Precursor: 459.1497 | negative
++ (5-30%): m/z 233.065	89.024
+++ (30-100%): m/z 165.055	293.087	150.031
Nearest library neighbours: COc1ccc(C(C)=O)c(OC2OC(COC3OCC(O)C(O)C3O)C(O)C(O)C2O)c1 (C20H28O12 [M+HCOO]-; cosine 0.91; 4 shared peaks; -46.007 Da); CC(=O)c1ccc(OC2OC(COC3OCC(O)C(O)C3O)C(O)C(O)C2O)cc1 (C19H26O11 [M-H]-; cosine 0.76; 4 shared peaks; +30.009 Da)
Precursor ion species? [M-H]-
Best-fit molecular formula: C20H28O12
What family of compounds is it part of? Organic oxygen compounds / Organooxygen compounds
From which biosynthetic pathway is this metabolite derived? Polyketides; Phloroglucinols; Acyl phloroglucinols
SMILES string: COc1ccc(C(C)=O)c(OC2OC(COC3OCC(O)(CO)C3O)C(O)C(O)C2O)c1
Can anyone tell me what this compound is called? Apiopaeonoside
Organisms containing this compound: Paeonia suffruticosa
MS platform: Orbitrap ID-X
Which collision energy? stepped or merged NCE 15/20/60
